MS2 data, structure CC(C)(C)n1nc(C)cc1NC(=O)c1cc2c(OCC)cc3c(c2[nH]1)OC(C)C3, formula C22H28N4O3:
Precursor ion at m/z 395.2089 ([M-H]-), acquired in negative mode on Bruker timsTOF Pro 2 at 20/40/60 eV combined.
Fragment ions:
122.0363	6	C5H4N3O-
144.0456	4	C9H6NO-
168.0451	4	C11H6NO-
172.0402	28	C10H6NO2-
186.0558	6	C11H8NO2-
187.0635	8
268.1342	9
295.0844	14	C15H11N4O3-
309.0991	5	C16H13N4O3-
310.1080	8	C16H14N4O3-
324.1225	4	C17H16N4O3-
338.1389	2	C18H18N4O3-
351.1467	40	C19H19N4O3-
365.1630	9	C20H21N4O3-
366.1699	46	C20H22N4O3-
395.2090	100	C22H27N4O3-
Collision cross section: 210.3
